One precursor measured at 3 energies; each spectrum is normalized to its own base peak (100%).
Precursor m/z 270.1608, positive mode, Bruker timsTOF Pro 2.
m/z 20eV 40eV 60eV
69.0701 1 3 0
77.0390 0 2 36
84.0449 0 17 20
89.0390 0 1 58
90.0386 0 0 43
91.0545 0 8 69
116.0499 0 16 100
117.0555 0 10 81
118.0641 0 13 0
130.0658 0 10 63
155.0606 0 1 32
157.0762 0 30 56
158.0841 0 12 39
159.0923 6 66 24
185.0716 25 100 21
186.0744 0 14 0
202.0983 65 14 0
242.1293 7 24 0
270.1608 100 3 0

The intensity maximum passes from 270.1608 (C16H20N3O+) at low energy to 116.0499 (C8H6N+) at high energy.
How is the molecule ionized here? [M+H]+
Major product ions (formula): 242.1293 C14H16N3O+, 202.0983 C11H12N3O+, 185.0716 C11H9N2O+, 159.0923 C10H11N2+, 158.0841 C10H10N2+, 157.0762 C10H9N2+, 155.0606 C10H7N2+, 130.0658 C9H8N+
MolecularFormula: C16H19N3O
Tentative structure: Cc1ccn(-c2ccc(C(=O)NC3(C)CCC3)cc2)n1
Annotated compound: 4-(3-methyl-1H-pyrazol-1-yl)-N-(1-methylcyclobutyl)benzamide
